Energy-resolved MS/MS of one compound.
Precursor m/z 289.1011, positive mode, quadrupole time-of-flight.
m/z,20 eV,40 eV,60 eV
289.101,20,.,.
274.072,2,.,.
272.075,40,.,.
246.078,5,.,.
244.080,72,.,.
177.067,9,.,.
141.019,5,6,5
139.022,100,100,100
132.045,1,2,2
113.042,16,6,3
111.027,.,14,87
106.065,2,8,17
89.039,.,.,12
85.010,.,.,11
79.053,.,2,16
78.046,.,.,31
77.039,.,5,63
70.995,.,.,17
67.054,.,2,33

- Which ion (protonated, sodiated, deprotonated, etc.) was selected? [M+H]+
- What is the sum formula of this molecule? C15H16N2O2S
- Structure, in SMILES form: Cc1cc(C(=O)Nc2ccc(CC(N)=O)cc2)c(C)s1
